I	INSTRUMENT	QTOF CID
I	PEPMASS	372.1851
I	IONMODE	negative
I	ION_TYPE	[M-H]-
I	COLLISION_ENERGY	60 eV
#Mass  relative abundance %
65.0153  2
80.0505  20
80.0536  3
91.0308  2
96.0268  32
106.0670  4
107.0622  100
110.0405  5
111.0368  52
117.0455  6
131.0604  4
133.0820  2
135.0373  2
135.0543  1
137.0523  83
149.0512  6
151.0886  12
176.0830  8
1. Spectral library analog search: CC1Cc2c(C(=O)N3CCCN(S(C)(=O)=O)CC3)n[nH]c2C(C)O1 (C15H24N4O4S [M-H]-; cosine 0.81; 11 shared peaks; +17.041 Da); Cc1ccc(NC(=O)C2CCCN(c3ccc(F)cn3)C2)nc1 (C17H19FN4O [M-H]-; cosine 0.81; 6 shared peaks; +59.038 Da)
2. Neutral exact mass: 373.1914
3. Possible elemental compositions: C19H24FN5O2 (+2.6 ppm), C19H33ClNO2P (-3.7 ppm), C18H32ClN3OS (-8.3 ppm); 53 CHNOPSFCl formulas within 10 ppm
4. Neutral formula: C19H24FN5O2
5. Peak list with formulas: 176.0830 C9H10N3O-; 149.0512 C8H6FN2-; 137.0523 C7H6FN2-; 117.0455 C7H5N2-; 111.0368 C5H4FN2-; 110.0405 C6H5FN-; 96.0268 C5H3FN-; 80.0505 C5H6N-
6. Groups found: amide, pyridine, pyrazole, aryl fluoride
7. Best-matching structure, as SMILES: CC1Cc2c(C(=O)N3CCCN(c4cncc(F)c4)CC3)n[nH]c2C(C)O1
